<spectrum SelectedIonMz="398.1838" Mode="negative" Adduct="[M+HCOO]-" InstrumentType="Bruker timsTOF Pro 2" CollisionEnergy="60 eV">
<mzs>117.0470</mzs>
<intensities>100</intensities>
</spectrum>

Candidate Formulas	C19H23N5O2 (+1.2 ppm), C11H27N7O4S (+3.0 ppm), C19H28FNO2S (+8.8 ppm); 34 CHNOPSFCl formulas within 10 ppm
Formula	C19H23N5O2
Fragments	117.0470 C7H5N2-
Smiles	C1CCC(C(=O)NCCn2cnc3ccccc32)C(c2ccnn2C)O1
Name	(2R,3R)-N-[2-(1H-1,3-benzodiazol-1-yl)ethyl]-2-(1-methyl-1H-pyrazol-5-yl)oxane-3-carboxamide
